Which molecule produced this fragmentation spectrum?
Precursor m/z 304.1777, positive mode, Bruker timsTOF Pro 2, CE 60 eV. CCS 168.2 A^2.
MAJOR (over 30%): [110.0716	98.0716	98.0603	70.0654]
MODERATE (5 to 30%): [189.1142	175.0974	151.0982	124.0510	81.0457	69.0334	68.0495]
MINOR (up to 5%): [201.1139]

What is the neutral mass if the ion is [M+H]+? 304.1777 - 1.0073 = 303.1704 Da.
Entry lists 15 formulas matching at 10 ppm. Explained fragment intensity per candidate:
C13H26N3O3P -2.5 ppm, 100%
C15H21N5O2 +3.0 ppm, 100%
C10H22ClN9 +5.8 ppm, 97%
Fragment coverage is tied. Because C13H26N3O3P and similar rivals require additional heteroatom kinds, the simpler C15H21N5O2 is chosen (+3.0 ppm; RDBE 8).
Fragment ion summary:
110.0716 C5H8N3+, loss of C10H14N2O2
98.0716 C4H8N3+, loss of C11H14N2O2
98.0603 C5H8NO+, loss of C10H14N4O
81.0457 C4H5N2+, loss of C11H17N3O2
70.0654 C4H8N+, loss of C11H14N4O2; pyrrolinium (proline/pyrrolidine immonium)
Pieces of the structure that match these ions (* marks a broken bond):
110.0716 *Cn1nc(N*)cc1C
98.0716 *Nc1cc(C)n(*)n1
81.0457 *c1cc(C)n(*)n1
70.0654 *C1CCN(*)C1
Taken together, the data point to CCC(=O)N1CCC(C(=O)Nc2cc(C)n(CCC#N)n2)C1 (C15H21N5O2).
